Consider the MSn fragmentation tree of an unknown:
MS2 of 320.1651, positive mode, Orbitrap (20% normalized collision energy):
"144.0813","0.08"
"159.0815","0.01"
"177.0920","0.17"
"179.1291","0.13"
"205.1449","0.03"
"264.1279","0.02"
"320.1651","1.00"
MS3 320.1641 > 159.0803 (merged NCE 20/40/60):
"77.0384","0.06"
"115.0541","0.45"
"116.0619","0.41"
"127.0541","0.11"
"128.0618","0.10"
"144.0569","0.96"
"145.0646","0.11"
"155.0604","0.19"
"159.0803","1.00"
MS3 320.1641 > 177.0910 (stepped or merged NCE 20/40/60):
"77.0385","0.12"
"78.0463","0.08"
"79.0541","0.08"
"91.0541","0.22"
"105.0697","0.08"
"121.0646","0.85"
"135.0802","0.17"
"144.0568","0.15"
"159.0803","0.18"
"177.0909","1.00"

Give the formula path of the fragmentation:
C14H22N7S+ -(C5H13N4S)-> C9H9N3+
Adduct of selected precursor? [M+H]+. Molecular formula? C14H21N7S. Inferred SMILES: Cc1cc(N(C)C)nc(N2CCN(c3nnc(C)s3)CC2)n1. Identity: N,N,6-Trimethyl-2-[4-(5-methyl-1,3,4-thiadiazol-2-yl)piperazin-1-yl]pyrimidin-4-amine.
